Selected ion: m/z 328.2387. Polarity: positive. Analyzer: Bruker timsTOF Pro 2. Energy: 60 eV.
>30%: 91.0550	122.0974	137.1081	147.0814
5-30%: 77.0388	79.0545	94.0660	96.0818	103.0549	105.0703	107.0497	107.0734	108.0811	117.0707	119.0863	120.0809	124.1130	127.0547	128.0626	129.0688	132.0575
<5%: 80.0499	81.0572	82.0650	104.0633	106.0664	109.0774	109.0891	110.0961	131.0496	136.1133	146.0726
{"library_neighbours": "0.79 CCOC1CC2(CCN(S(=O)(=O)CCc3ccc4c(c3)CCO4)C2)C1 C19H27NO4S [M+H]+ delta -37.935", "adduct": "[M+H]+", "neutral_mass": "327.2311", "formula": "C20H29N3O", "fragments": "147.0814 C10H11O+; 137.1081 C8H13N2+; 128.0626 C10H8+; 122.0974 C8H12N+; 119.0863 C9H11+; 107.0497 C7H7O+; 94.0660 C6H8N+; 91.0550 C7H7+", "smiles": "NC1CC2(C1)C1CCCN1CCN2CCc1ccc2c(c1)CCO2"}
